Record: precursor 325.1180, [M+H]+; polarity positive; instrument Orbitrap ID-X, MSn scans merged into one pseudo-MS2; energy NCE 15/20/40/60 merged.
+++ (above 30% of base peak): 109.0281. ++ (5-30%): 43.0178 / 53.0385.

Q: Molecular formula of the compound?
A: C18H16N2O4
Q: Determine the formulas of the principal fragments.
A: 109.0281 C6H5O2+, 53.0385 C4H5+, 43.0178 C2H3O+
Q: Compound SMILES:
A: Cc1occc1C(=O)NNC(=O)COc1ccc2ccccc2c1
